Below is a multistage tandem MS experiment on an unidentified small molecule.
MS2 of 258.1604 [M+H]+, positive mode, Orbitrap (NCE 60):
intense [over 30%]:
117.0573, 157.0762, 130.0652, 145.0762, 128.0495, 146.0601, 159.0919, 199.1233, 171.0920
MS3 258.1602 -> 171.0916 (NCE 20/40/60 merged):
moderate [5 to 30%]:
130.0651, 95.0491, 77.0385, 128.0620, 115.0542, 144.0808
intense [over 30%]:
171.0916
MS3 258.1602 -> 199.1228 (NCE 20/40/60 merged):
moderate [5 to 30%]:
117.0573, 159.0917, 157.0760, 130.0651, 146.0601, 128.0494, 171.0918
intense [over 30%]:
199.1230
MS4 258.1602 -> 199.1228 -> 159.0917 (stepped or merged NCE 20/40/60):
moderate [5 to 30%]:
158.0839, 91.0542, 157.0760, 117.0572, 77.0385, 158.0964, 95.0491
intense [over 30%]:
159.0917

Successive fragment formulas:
C15H20N3O+ -(C4H9NO)-> C11H11N2+
C15H20N3O+ -(C2H5NO)-> C13H15N2+ -(C3H4)-> C10H11N2+
Which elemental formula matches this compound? C15H19N3O
Propose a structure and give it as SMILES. CC(=O)NCc1cn(-c2ccccc2)nc1C(C)C
